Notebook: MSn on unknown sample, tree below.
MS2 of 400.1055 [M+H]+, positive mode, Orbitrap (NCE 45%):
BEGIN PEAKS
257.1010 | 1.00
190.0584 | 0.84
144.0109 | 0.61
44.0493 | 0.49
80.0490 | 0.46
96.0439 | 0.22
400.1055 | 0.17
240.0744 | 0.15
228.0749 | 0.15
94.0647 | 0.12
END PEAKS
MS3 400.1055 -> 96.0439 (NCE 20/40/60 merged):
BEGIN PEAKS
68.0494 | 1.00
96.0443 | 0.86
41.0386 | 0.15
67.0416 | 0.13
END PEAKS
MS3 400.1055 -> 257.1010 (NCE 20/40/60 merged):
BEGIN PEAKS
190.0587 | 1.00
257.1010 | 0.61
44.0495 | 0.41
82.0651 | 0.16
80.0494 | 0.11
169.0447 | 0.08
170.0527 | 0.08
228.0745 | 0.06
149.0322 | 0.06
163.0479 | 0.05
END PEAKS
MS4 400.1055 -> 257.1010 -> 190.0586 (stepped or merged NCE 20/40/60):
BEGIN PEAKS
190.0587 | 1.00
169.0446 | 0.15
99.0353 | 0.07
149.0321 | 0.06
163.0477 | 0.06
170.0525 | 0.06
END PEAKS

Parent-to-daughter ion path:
C16H17F3N5O2S+ -(C5H5NO2S)-> C11H12F3N4+ -(C4H5N)-> C7H7F3N3+
What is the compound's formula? C16H16F3N5O2S. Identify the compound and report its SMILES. O=S(=O)(c1cccnc1)N1CC2CN(c3nccc(C(F)(F)F)n3)CC2C1.
